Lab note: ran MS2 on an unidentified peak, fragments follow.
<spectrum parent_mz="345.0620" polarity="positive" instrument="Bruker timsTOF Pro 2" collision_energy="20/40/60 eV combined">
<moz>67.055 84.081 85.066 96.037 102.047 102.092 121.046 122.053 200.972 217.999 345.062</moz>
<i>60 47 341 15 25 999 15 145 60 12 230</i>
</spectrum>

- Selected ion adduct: [M+H]+
- From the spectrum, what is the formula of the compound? C14H18BrFN2O2
- Enter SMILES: O=C(NCCc1cc(Br)ccc1F)NC1CCCOC1
